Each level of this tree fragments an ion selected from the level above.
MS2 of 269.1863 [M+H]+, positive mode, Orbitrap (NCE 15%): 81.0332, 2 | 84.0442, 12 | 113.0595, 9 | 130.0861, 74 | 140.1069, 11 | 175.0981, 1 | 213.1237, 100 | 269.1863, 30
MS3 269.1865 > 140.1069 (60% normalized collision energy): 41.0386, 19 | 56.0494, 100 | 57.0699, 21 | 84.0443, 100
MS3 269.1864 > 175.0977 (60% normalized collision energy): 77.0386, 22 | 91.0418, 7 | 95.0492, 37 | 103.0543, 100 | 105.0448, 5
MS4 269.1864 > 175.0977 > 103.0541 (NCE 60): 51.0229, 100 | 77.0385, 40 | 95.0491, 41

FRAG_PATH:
C14H25N2O3+ -(C6H11NO2)-> C8H14NO+
formula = C14H24N2O3
smiles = COCC1(C(=O)NC2CC(=O)N(C(C)(C)C)C2)CC1
